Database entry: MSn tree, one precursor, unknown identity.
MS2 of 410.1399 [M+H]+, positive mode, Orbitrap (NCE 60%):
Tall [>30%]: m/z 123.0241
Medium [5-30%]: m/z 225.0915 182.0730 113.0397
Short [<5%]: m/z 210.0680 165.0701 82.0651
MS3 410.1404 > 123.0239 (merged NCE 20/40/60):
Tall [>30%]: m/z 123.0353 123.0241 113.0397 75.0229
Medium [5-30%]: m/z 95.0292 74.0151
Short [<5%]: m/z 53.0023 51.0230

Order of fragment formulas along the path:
C23H21FNO5+ -(C16H17NO4)-> C7H4FO+
Formula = C23H20FNO5
Class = Naphthalenes
Smiles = COc1ccc2cc(OCC3(C(=O)O)CN(C(=O)c4ccc(F)cc4)C3)ccc2c1
